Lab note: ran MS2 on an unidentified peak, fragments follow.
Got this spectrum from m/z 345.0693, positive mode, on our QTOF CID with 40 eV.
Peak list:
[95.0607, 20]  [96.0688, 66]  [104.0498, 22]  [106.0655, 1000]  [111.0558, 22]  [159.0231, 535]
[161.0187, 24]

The [M+H]+ assignment implies a neutral mass of 345.0693 - 1.0073 = 344.0620 Da.
Elemental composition C12H16N4O4S2 (+2.1 ppm, RDBE 7), picked from 122 formulas within 10 ppm.
Top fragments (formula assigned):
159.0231 C5H7N2O2S+, loss of C7H10N2O2S
106.0655 C7H8N+, loss of C5H9N3O4S2
96.0688 C5H8N2+, loss of C7H9N2O4S2
Explained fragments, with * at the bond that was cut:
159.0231 *S(=O)(=O)c1c(C)n[nH]c1C
106.0655 *Cc1ccc(N*)cc1
96.0688 *c1c(C)n[nH]c1C
Note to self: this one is n1[nH]c(C)c(S(=O)(=O)Nc2ccc(CS(N)(=O)=O)cc2)c1C, C12H16N4O4S2.
